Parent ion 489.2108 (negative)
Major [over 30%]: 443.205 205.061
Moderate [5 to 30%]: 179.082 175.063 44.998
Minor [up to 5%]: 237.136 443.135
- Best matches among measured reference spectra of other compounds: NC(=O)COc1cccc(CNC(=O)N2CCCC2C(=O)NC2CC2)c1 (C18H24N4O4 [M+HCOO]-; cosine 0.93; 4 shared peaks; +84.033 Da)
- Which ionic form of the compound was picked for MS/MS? [M+HCOO]-
- Which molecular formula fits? C21H28N6O5
- Ion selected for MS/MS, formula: C22H29N6O7-
- Give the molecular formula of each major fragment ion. 443.205 C21H27N6O5-, 237.136 C11H17N4O2-, 205.061 C10H9N2O3-
- Structure, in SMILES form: CCC(NC(=O)Nc1cnn(CC(=O)N2CC(C)OC(C)C2)c1)c1cccc([N+](=O)[O-])c1
- MS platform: Orbitrap ID-X
- Collision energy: NCE 20
